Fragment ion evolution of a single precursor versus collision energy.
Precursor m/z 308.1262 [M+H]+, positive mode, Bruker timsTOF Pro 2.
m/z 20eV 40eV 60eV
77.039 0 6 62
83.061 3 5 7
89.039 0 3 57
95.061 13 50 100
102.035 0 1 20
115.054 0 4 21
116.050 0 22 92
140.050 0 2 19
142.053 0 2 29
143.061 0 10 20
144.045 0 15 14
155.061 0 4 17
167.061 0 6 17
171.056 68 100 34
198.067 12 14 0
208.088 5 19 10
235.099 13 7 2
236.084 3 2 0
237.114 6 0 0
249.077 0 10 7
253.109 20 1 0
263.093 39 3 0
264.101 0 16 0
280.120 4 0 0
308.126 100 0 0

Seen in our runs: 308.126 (C15H14N7O+) tops the low-energy scan, 95.061 (C5H7N2+) tops the high-energy scan.
Fragments: 264.101 C13H10N7+; 95.061 C5H7N2+; 77.039 C6H5+
Formula: C15H13N7O
Smiles: Cn1ccnc1Cn1nnc2c(cnn2-c2ccccc2)c1=O
